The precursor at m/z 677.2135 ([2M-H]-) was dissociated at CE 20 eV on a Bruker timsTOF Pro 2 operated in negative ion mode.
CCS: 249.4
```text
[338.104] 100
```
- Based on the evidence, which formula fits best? C19H17NO5
- IHD? 12
